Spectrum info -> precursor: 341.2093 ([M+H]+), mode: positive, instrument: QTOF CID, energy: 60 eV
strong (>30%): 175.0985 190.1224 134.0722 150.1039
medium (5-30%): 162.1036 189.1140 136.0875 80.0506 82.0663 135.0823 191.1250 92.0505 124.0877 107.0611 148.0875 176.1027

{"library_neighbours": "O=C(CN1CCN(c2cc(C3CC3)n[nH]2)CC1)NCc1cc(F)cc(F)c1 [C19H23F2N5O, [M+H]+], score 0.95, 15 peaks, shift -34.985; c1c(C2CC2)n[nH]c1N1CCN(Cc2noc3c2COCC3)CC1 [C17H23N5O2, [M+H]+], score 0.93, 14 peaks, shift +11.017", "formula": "C18H24N6O", "groups": "amide; tertiary amine; pyridine; piperazine; pyrazole", "smiles": "c1(CNC(=O)CN2CCN(c3cc(C4CC4)n[nH]3)CC2)cccnc1"}
